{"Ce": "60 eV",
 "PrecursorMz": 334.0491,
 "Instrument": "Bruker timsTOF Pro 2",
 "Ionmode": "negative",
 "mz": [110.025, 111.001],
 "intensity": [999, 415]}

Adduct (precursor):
[M-H]-
Which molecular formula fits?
C16H14ClNO5
2D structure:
O=C(O)c1coc(C(=O)NC2CCOC2c2ccc(Cl)cc2)c1
